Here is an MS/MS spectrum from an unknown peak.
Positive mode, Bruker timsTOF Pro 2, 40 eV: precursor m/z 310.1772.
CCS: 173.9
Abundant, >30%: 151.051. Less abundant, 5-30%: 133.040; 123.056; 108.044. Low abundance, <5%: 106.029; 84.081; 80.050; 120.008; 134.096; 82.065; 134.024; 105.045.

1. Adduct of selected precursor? [M+H]+
2. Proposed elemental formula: C15H23N3O4
3. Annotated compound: 5-[6-(methoxymethyl)-2,2-dimethylmorpholine-4-carbonyl]-1-methyl-1H-pyrrole-3-carboxamide
4. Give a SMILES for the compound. COCC1CN(C(=O)c2cc(C(N)=O)cn2C)CC(C)(C)O1
